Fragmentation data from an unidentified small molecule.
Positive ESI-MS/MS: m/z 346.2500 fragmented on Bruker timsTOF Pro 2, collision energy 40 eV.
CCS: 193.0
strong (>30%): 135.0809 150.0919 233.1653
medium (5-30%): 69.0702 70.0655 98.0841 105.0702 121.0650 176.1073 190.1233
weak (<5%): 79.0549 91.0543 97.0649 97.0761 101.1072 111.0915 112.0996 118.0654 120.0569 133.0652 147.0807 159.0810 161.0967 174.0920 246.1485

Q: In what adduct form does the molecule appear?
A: [M+H]+
Q: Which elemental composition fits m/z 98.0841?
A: C5H10N2+
Q: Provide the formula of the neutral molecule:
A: C20H31N3O2
Q: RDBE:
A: 7
Q: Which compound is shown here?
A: N-[1-(4-methoxyphenyl)-2-(4-methylpiperazin-1-yl)ethyl]cyclopentanecarboxamide
Q: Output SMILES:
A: COc1ccc(C(CN2CCN(C)CC2)NC(=O)C2CCCC2)cc1
